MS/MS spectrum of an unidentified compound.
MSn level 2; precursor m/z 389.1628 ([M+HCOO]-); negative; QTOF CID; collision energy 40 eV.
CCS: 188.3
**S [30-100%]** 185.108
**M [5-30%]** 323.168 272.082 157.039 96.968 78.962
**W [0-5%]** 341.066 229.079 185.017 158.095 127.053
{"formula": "C18H21FN4O2", "groups": "amide; benzene ring; pyrrolidine; pyrazole", "smiles": "Cc1ccc(C)c(-n2ncc(C(=O)N3CC(F)CC3C(N)=O)c2C)c1", "name": "(2S,4R)-1-[1-(2,5-dimethylphenyl)-5-methyl-1H-pyrazole-4-carbonyl]-4-fluoropyrrolidine-2-carboxamide"}
